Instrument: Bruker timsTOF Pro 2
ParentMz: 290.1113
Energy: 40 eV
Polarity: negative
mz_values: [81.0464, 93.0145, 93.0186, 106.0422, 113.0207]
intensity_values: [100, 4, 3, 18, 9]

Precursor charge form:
[M-H]-
State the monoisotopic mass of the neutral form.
291.1183
Possible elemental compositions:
C7H17ClF3N7 (-0.1 ppm), C15H15F2N3O (+0.9 ppm), C7H19F2N5O3S (+3.1 ppm), C14H20ClF2NO (-5.4 ppm), C10H18FN5O2S (+7.1 ppm); 25 CHNOPSFCl formulas within 10 ppm
Which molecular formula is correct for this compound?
C15H15F2N3O
Fragment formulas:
113.0207 C6H3F2-, 93.0145 C6H2F-
SMILES:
n1cc(C(=O)NC(c2cc(F)ccc2F)C2CC2)c(C)[nH]1
